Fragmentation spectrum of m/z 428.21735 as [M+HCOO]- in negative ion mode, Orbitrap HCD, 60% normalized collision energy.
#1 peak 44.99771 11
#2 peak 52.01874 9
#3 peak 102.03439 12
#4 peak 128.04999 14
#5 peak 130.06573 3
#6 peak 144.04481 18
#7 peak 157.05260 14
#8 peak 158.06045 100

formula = C22H29N3O3
fragments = 158.06045 C10H8NO-; 157.05260 C10H7NO-; 144.04481 C9H6NO-; 128.04999 C9H6N-; 52.01874 C3H2N-
smiles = O=C(Cn1ccc(=O)c2ccccc21)NCC1(N2CCOCC2)CCCCC1
